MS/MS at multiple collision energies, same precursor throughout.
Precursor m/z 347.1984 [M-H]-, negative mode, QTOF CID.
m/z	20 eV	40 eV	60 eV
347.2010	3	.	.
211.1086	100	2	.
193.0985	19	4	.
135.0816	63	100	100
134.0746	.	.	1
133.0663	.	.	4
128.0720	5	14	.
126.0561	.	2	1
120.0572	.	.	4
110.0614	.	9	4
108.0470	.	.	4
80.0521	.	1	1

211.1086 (C10H15N2O3-) rules the low-energy spectrum, and 135.0816 (C9H11O-) rules the high-energy one.
Candidate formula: C19H28N2O4. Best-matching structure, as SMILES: Cc1cc(C)c(C)c(OCCC(=O)NCC2(C(N)=O)CCOCC2)c1.
